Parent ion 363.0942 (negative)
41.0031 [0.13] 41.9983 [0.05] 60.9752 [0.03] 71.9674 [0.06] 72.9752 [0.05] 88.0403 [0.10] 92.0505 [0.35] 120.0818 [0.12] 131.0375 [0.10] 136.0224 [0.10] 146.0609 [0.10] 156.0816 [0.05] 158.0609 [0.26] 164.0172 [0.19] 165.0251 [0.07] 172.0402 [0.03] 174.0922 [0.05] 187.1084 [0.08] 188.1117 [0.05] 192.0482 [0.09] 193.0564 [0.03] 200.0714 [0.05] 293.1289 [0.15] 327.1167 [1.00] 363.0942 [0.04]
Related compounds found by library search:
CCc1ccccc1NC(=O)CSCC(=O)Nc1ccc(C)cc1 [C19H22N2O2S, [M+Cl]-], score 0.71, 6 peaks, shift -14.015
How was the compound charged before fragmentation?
[M+Cl]-
Determine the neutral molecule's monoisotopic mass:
328.1245
Candidate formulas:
C18H20N2O2S (+0.8 ppm), C15H21FN2O3S (-2.7 ppm), C13H21ClN6S (+3.4 ppm), C17H25ClO2S (-4.8 ppm); 30 CHNOPSFCl formulas within 5 ppm
Best-fit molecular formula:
C18H20N2O2S
Any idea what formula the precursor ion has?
C18H20ClN2O2S-
What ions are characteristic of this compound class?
41.9983 = cyanate
How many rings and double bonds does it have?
10
Proposed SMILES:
Cc1ccc(NC(=O)CSCC(=O)Nc2ccccc2)c(C)c1
Instrument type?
Orbitrap ID-X, MSn scans merged into one pseudo-MS2
Energy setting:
stepped or merged NCE 15/20/40/60
